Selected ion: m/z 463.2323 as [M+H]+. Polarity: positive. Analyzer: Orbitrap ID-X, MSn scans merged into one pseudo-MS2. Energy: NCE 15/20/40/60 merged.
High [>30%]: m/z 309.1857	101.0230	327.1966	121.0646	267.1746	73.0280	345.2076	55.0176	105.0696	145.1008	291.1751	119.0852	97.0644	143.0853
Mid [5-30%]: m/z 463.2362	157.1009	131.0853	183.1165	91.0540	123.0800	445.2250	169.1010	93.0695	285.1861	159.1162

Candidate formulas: C25H34O8 (-0.7 ppm), C21H39ClN4OS2 (-0.8 ppm), C15H31F4N8O2P (+1.4 ppm), C17H37F2N4O4PS (+2.0 ppm), C15H35FN6O7S (-4.7 ppm); 85 CHNOPSFCl formulas within 5 ppm
Identify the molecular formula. C25H34O8
Q: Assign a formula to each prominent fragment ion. 327.1966 C21H27O3+; 309.1857 C21H25O2+; 267.1746 C19H23O+; 121.0646 C8H9O+; 101.0230 C4H5O3+
Output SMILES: CC12CCC(=O)C=C1CCC1C2C(O)CC2(C)C1CCC2(O)C(=O)COC(=O)CCC(=O)O
Molecule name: hydrocortisone hemisuccinate
